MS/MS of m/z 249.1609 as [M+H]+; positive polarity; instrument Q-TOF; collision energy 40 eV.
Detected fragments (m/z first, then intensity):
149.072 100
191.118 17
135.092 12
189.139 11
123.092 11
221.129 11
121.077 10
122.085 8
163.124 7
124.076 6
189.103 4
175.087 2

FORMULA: C14H20N2O2
SMILES: COCC1(C(=O)Nc2ccc(C)nc2C)CCC1
